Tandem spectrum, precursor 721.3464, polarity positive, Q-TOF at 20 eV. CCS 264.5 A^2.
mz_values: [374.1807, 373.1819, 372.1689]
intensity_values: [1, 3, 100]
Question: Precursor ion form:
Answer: [2M+Na]+
Question: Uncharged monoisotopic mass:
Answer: 349.1790
Question: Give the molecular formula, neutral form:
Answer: C21H23N3O2
Question: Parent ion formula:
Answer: C42H46N6NaO4+
